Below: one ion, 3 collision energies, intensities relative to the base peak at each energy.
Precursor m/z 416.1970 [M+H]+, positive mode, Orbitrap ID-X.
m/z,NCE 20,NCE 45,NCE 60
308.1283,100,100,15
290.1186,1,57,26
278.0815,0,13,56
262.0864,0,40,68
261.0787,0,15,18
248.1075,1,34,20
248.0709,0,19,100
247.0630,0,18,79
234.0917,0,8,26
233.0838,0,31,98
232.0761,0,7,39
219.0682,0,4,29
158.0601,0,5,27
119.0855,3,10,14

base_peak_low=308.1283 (C19H18NO3+); base_peak_high=248.0709 (C16H10NO2+)
Question: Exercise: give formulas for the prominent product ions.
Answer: 308.1283 C19H18NO3+, 290.1186 C19H16NO2+, 278.0815 C17H12NO3+, 262.0864 C17H12NO2+, 261.0787 C17H11NO2+, 248.1075 C17H14NO+, 248.0709 C16H10NO2+, 234.0917 C16H12NO+
Question: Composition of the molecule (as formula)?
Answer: C25H25N3O3
Question: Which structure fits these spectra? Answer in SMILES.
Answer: CCOc1cc(C(Nc2cc(C)ccn2)c2ccc3cccnc3c2O)ccc1OC
